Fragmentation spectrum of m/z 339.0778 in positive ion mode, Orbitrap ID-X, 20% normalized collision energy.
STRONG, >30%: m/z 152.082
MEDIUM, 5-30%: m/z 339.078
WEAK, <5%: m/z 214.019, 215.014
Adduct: [M+H]+
Formula: C15H16Cl2N4O
Smiles: Cn1ccnc(N2CCN(c3cccc(Cl)c3Cl)CC2)c1=O
